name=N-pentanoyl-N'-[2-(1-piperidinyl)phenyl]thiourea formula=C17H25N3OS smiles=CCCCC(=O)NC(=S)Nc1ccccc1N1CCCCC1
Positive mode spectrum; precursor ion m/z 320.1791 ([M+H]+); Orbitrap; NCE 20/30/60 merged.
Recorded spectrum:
41.038 30 C3H5+
69.070 143 C5H9+
119.060 46 C7H7N2+
151.032 392 C7H7N2S+
163.032 191 C8H7N2S+
185.107 25
219.095 999 C12H15N2S+
320.179 89 C17H26N3OS+
